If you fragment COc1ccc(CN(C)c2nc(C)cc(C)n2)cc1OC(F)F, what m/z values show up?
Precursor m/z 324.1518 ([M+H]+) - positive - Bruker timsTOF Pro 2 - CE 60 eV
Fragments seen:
77.039 5
94.042 19
105.034 5
122.037 36
125.040 16
137.060 100
150.103 4
187.057 14
